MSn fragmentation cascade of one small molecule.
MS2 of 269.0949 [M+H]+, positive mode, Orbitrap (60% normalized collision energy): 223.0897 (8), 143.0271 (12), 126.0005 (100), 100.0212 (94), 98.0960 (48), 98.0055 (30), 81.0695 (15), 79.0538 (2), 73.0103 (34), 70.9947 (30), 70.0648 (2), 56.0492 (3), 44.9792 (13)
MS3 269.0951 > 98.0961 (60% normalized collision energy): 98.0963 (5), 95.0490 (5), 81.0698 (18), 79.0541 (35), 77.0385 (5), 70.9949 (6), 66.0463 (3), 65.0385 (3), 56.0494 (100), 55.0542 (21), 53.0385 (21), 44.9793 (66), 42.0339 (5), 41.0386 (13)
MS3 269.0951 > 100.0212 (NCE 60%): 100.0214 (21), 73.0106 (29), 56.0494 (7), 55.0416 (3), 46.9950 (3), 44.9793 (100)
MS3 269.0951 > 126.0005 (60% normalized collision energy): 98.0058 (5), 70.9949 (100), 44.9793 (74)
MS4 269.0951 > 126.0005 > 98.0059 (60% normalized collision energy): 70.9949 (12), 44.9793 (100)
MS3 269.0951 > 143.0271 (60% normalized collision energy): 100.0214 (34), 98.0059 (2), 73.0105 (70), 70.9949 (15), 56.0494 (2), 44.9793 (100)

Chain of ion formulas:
C12H17N2O3S+ -(C6H5NO3S)-> C6H12N+
C12H17N2O3S+ -(C8H11NO3)-> C4H6NS+
C12H17N2O3S+ -(C7H13NO2)-> C5H4NOS+ -(CO)-> C4H4NS+
C12H17N2O3S+ -(C7H10O2)-> C5H7N2OS+
Elemental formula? C12H16N2O3S. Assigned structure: Cc1ncsc1C(=O)NC1(C(=O)O)CCCCC1.
